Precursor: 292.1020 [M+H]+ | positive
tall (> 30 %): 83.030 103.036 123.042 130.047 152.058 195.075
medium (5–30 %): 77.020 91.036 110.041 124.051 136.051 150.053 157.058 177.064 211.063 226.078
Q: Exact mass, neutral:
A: 291.0943
Q: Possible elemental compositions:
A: C10H12F3N5O2 (+1.4 ppm), C8H17N7OS2 (+3.9 ppm), C12H21NO3S2 (-5.4 ppm), C10H15F2N5OS (-6.2 ppm), C11H21Cl2F2NO (-7.2 ppm); 30 CHNOPSFCl formulas within 10 ppm
Q: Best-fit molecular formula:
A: C10H12F3N5O2
Q: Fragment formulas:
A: 123.042 C5H6F3+; 103.036 C5H5F2+; 91.036 C4H5F2+; 77.020 C3H3F2+
Q: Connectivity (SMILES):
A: CCC(O)(Cn1cnc2c(nnn2C)c1=O)C(F)(F)F
Q: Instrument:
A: Bruker timsTOF Pro 2
Q: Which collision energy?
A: 40 eV
Q: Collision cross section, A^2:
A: 155.8
